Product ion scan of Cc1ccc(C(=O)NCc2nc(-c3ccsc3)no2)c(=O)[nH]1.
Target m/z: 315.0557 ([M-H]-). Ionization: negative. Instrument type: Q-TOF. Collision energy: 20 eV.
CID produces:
strong (>30%): 108.046 [C6H6NO-] 133.040 [C7H5N2O-] 163.051 [C8H7N2O2-] 188.047 206.057 315.058 [C14H11N4O3S-]
medium (5-30%): 72.010 107.062 [C6H7N2-] 151.051 [C7H7N2O2-] 152.034 162.066
CCS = 179.2
